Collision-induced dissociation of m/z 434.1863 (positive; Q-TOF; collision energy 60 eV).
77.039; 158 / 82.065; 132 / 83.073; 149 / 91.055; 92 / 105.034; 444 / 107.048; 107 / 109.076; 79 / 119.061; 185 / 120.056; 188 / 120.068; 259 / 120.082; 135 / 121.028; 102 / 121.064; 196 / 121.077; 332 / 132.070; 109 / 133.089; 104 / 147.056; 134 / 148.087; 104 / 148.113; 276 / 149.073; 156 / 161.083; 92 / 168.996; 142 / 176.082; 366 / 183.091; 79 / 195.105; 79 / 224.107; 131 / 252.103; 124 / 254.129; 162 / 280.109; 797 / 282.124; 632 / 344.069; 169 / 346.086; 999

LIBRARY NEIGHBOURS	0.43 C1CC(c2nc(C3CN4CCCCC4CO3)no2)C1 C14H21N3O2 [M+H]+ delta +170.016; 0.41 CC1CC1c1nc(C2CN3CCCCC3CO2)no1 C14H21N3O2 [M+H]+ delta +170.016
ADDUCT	[M+H]+
CANDIDATE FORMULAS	C18H21F2N9O2 (+0.9 ppm), C20H27N5O4S (+1.5 ppm), C17H33F2NO5S2 (+5.1 ppm), C19H30F2N3O2PS (+6.0 ppm); 152 CHNOPSFCl formulas within 10 ppm
FORMULA	C20H27N5O4S
DIAGNOSTIC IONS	105.034 = benzoyl; 77.039 = phenyl
SMILES	CCN(CC)C(=O)c1ccc(S(=O)(=O)N2CCCC(c3cc(C(N)=O)[nH]n3)C2)cc1
